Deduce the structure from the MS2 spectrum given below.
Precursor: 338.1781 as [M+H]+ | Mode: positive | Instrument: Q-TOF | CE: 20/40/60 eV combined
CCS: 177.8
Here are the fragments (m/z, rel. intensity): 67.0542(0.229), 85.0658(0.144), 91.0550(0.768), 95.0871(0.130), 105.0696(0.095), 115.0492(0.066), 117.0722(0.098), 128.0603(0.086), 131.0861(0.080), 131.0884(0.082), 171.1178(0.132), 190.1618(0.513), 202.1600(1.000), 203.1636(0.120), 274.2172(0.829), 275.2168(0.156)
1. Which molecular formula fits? C18H27NO3S
2. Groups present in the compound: sulfonamide, benzene ring
3. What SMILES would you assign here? c1(C2CCC(CNS(=O)(=O)C3CCOCC3)CC2)ccccc1
